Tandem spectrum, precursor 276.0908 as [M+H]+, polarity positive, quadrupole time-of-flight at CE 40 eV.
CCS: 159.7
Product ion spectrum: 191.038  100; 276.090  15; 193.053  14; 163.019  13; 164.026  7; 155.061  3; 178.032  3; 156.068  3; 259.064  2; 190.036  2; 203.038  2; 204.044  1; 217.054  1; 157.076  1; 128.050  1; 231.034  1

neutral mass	275.0825
formula	C14H14ClN3O
groups	lactam, benzene ring, pyridine, aryl chloride
smiles	CN(c1ccnc2c(Cl)cccc12)C1CCNC1=O
